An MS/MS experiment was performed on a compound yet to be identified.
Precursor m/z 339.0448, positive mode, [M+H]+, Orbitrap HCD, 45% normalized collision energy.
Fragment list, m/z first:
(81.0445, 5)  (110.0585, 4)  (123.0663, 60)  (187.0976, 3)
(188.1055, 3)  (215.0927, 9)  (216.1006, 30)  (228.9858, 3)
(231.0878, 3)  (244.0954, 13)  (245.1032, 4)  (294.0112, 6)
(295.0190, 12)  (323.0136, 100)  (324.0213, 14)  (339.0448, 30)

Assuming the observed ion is [M+H]+, M is 339.0448 - 1.0073 = 338.0375 Da.
Elemental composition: C13H15BrN4O2, -0.9 ppm, RDBE 8.
Breaking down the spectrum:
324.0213 C12H13BrN4O2+, loss of a methyl radical (CH3)
323.0136 C12H12BrN4O2+, loss of CH4
244.0954 C12H12N4O2+, loss of CH4Br
216.1006 C11H12N4O+, loss of C2H4BrO
123.0663 C5H7N4+, loss of C8H9BrO2
Best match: COc1cc(Cc2cnc(N)nc2N)cc(Br)c1OC [C13H15BrN4O2]
